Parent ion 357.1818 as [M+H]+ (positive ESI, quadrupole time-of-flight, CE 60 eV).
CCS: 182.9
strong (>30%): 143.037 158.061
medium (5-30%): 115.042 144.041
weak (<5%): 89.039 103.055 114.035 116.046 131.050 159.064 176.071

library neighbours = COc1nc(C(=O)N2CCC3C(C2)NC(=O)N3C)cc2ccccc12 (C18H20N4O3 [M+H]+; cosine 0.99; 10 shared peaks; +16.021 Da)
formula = C20H24N2O4
fragments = 158.061 C10H8NO+; 143.037 C9H5NO+; 115.042 C8H5N+
rdbe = 10
smiles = COc1nc(C(=O)N2CC(C)(C)OC3(CCOC3)C2)cc2ccccc12
name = 9-(1-methoxyisoquinoline-3-carbonyl)-7,7-dimethyl-2,6-dioxa-9-azaspiro[4.5]decane
